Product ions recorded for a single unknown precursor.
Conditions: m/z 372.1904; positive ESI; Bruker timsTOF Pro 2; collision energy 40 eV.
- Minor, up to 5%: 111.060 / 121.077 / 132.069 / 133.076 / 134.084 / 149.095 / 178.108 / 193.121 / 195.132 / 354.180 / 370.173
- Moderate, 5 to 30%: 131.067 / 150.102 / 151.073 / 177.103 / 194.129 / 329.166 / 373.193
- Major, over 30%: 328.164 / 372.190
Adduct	[M+H]+
Formula	C18H24F3N3O2
Smiles	O=C(NCc1ccnc(N2CCOCC2)c1)C1CCCC(C(F)(F)F)C1
